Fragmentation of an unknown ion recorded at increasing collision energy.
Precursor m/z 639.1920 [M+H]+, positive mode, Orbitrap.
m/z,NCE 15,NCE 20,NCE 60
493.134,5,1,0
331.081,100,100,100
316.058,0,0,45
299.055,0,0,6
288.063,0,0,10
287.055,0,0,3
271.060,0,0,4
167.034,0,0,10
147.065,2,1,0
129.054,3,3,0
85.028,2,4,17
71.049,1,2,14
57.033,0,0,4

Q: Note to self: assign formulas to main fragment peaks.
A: 331.081 C17H15O7+; 316.058 C16H12O7+; 167.034 C8H7O4+; 85.028 C4H5O2+; 71.049 C4H7O+
Q: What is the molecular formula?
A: C29H34O16
Q: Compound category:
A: Phenylpropanoids and polyketides / Flavonoids
Q: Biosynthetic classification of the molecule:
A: Shikimates and Phenylpropanoids; Flavonoids
Q: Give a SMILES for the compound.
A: COc1cc(O)c2c(=O)c(OC3OC(COC4OC(C)C(O)C(O)C4O)C(O)C(O)C3O)c(-c3ccc(OC)c(O)c3)oc2c1
Q: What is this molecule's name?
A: Ombuoside
